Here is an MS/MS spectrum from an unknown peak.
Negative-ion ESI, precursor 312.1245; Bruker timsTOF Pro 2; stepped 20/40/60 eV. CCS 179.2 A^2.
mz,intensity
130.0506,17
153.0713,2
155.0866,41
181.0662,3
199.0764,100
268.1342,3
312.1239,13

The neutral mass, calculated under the [M-H]- assumption, is 312.1245 + 1.0073 = 313.1318 Da.
Candidates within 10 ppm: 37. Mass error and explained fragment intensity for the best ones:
C10H21ClFN5O3 +0.3 ppm, 99%
C9H21FN5O4P +0.8 ppm, 100%
C18H19NO4 +1.2 ppm, 100%
Rather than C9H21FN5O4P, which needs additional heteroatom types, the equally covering C18H19NO4 is selected (+1.2 ppm, RDBE 10).
Fragment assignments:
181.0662 C13H9O-, loss of C5H9NO3
155.0866 C12H11-, loss of C6H7NO4
130.0506 C5H8NO3-, loss of C13H10O
Structure: O=C(O)C1COCCN1C(=O)CCc1ccc2ccccc2c1 (C18H19NO4).
